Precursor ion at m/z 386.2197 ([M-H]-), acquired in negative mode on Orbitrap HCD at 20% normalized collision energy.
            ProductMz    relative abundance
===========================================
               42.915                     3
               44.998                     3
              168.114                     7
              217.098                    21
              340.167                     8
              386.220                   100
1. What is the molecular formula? C20H29N5O3
2. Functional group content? amide; urea; benzene ring; piperidine
3. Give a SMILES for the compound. CC(C)(C)NC(=O)c1cccc(NC(=O)N2CCC(N3CCNC3=O)CC2)c1
